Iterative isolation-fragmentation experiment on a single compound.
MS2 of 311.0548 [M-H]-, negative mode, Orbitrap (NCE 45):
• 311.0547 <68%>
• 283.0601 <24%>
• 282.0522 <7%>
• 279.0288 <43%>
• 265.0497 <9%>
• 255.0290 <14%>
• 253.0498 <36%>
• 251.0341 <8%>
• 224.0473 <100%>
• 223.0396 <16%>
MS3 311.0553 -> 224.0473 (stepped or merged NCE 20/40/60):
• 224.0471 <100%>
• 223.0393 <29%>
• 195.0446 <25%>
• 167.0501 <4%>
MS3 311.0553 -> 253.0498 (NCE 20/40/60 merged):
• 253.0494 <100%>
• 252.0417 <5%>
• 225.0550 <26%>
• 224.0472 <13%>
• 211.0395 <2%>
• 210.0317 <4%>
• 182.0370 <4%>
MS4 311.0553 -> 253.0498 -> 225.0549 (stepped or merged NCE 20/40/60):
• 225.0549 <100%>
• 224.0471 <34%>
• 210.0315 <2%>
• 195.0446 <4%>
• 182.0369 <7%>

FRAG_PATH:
C17H11O6- -(C3H3O3)-> C14H8O3-
C17H11O6- -(C2H2O2)-> C15H9O4- -(CO)-> C14H9O3-
Question: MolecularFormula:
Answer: C17H12O6
Question: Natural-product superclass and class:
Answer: Polyketides / Polycyclic aromatic polyketides
Question: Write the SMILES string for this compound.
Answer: COC(=O)c1c(O)cc2c(c1C)C(=O)c1c(O)cccc1C2=O
Question: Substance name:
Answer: aloesaponarin I
